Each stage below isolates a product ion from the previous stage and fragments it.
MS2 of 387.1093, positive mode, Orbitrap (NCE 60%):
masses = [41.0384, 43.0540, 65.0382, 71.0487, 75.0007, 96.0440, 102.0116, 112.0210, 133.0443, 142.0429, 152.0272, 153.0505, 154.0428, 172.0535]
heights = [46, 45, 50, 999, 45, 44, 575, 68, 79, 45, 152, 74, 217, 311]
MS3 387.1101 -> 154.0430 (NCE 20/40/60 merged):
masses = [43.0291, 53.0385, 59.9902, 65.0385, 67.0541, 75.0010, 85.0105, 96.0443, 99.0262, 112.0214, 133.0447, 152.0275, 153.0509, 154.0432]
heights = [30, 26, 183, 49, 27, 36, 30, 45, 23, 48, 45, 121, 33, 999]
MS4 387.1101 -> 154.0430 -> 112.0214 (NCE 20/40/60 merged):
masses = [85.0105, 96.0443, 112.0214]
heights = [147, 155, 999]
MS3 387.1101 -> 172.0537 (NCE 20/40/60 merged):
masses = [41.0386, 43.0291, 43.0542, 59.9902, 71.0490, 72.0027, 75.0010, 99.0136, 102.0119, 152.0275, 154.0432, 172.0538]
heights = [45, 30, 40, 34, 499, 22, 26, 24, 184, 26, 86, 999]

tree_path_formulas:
C16H18F3N4O2S+ -(C10H10F3NO2)-> C6H8N3S+ -(CH2N2)-> C5H6NS+
C16H18F3N4O2S+ -(C10H8F3NO)-> C6H10N3OS+
adduct: [M+H]+
formula: C16H17F3N4O2S
smiles: CC(NC(=O)Nc1nnc(C2CCCO2)s1)c1cccc(C(F)(F)F)c1
